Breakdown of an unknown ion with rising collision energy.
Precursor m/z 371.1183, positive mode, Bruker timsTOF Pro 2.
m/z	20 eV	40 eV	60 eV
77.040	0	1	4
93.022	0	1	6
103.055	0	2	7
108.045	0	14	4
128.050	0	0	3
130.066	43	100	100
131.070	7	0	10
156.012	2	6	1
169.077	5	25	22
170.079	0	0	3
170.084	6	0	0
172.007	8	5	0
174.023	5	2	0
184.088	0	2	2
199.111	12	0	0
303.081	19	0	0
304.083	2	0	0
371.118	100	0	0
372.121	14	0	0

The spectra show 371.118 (C18H19N4O3S+) as the strongest signal at low energy, with 130.066 (C9H8N+) taking its place at high energy.
adduct: [M+H]+
formula: C18H18N4O3S
smiles: COc1ccc(S(=O)(=O)N2CC(n3ccnc3)Cc3ccccc32)cn1
